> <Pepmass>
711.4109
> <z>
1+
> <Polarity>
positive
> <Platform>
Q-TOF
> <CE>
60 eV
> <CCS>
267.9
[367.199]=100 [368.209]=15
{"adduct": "[2M+Na]+", "formula": "C20H28N2O3", "fragments": "367.199 C20H28N2NaO3+", "rdbe": "8"}
